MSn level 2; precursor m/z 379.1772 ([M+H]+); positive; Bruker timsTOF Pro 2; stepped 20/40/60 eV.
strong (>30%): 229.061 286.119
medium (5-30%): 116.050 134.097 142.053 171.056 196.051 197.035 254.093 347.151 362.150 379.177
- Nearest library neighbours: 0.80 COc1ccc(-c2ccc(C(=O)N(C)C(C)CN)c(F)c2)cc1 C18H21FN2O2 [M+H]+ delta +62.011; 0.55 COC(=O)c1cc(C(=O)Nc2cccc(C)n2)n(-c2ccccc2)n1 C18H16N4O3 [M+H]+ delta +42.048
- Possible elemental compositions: C21H22N4O3 (+1.9 ppm), C19H27N2O4P (-2.4 ppm), C20H26O7 (+5.5 ppm); 88 CHNOPSFCl formulas within 10 ppm
- Formula: C21H22N4O3
- Structure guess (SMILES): O=C(NC(C)CNc1ccccc1)c1cc(C(=O)OC)nn1-c1ccccc1
- Name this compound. methyl 1-phenyl-5-{[1-(phenylamino)propan-2-yl]carbamoyl}-1H-pyrazole-3-carboxylate
